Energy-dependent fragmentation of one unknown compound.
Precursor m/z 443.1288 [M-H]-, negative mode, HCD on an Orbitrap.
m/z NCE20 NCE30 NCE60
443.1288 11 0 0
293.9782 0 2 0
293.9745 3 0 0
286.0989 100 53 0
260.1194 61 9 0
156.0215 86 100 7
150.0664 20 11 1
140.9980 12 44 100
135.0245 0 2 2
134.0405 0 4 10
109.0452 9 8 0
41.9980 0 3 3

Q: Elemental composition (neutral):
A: C22H22ClFN4O3
Q: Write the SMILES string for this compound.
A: COc1ccc(Cl)cc1NC(=O)N1CCCC(c2nnc(Cc3ccc(F)cc3)o2)C1
